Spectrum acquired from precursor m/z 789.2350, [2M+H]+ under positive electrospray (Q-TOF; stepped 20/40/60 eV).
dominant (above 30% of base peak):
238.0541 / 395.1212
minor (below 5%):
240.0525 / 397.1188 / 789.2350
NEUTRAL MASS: 394.1133
FORMULA: C17H22N4O3S2
